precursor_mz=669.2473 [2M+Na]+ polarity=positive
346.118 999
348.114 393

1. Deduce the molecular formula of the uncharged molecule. C17H22ClNO3
2. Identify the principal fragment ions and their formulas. 346.118 C17H22ClNNaO3+
3. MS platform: Bruker timsTOF Pro 2
4. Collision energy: 20 eV
5. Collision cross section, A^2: 242.0
